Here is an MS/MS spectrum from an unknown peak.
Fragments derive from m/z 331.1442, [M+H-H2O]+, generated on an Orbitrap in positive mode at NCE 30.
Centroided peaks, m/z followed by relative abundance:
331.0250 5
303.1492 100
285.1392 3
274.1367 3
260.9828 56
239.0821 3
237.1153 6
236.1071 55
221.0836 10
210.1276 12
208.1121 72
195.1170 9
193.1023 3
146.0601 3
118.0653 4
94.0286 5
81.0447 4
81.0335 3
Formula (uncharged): C21H20N2O3
Deduced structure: Cc1ccc(C(O)(C(=O)NN=Cc2ccco2)c2ccc(C)cc2)cc1
What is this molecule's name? N'-(2-furylmethylene)-2-hydroxy-2,2-bis(4-methylphenyl)acetohydrazide
